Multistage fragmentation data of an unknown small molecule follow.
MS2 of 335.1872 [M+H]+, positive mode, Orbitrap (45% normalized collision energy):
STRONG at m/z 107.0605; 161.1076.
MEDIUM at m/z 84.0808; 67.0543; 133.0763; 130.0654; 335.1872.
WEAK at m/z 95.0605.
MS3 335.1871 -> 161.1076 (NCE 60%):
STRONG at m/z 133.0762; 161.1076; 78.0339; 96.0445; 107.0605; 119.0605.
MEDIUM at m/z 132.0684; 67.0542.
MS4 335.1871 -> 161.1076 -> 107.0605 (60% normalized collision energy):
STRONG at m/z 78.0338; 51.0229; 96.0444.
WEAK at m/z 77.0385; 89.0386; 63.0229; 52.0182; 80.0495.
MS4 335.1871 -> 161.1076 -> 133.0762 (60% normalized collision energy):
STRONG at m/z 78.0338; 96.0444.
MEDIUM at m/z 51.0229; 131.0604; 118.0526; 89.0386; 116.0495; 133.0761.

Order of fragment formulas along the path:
C20H23N4O+ -(C10H10N2O)-> C10H13N2+ -(C4H6)-> C6H7N2+
C20H23N4O+ -(C10H10N2O)-> C10H13N2+ -(C2H4)-> C8H9N2+
formula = C20H22N4O
smiles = N#Cc1ccc(CCC(=O)NCC2CCCN2c2ccccn2)cc1
